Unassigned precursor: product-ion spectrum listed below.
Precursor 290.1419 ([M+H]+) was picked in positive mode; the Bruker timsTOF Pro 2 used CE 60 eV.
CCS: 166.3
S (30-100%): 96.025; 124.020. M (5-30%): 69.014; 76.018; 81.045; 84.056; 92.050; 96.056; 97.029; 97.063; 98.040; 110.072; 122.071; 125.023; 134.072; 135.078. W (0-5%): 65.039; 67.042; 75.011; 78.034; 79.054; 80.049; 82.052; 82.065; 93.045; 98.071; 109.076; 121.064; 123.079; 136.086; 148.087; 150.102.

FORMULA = C14H16FN5O
RDBE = 9
GROUPS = amide; pyridine; piperidine; aryl fluoride
SMILES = Cc1nc(C2CCCCN2C(=O)c2ccncc2F)n[nH]1
NAME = 3-fluoro-4-[2-(5-methyl-1H-1,2,4-triazol-3-yl)piperidine-1-carbonyl]pyridine
